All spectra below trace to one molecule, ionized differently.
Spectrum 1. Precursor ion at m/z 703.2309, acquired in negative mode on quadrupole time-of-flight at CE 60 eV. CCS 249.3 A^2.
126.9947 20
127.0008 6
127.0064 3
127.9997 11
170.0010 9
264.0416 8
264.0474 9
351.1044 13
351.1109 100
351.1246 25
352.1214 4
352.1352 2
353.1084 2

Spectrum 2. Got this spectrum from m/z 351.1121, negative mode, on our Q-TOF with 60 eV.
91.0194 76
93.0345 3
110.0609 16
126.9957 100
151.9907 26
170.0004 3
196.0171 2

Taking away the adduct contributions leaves 352.1191 from 703.2309 as [2M-H]-, 352.1194 from 351.1121 as [M-H]-.
FORMULA: C17H21ClN2O4
FRAGMENTS: from the [M-H]- precursor, 151.9907 C7H3ClNO-, 126.9957 C6H4ClO-, 110.0609 C6H8NO-, 93.0345 C6H5O-, 91.0194 C6H3O-
SMILES: O=C(c1c(O)cccc1Cl)N1CCCC(C(=O)N2CCOCC2)C1
